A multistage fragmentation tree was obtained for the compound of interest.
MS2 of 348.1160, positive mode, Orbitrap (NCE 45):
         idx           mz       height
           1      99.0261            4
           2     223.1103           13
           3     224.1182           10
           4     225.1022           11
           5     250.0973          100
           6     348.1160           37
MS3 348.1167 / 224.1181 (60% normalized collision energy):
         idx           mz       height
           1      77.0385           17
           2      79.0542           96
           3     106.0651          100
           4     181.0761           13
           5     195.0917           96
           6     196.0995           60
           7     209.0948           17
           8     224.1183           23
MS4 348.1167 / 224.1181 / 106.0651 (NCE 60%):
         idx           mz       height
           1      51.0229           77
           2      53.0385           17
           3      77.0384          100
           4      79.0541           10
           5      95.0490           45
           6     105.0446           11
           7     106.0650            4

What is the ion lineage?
C20H18N3OS+, minus C6H4OS gives C14H14N3+, minus C7H6N2 gives C7H8N+
Q: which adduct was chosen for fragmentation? [M+H]+
Identify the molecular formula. C20H17N3OS
What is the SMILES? Cc1ccc2nc(-c3ccc(NC(=O)Cc4cccs4)cc3)[nH]c2c1
